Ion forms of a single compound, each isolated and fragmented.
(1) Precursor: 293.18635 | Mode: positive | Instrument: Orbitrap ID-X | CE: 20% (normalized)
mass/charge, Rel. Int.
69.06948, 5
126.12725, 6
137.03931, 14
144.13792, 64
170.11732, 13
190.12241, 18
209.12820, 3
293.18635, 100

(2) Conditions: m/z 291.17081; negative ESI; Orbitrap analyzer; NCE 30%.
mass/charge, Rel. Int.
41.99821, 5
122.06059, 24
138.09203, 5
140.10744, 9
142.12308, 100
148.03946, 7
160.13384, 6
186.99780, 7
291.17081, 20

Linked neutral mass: 292.1791 from 293.18635 as [M+H]+; 292.1781 from 291.17081 as [M-H]-
Formula	C16H24N2O3
Fragments	from the [M-H]- precursor, 148.03946 C8H6NO2-, 142.12308 C8H16NO-, 140.10744 C8H14NO-, 138.09203 C8H12NO-, 122.06059 C7H8NO-
Smiles	CCC1(CO)CCN(C(=O)Nc2cccc(OC)c2)CC1
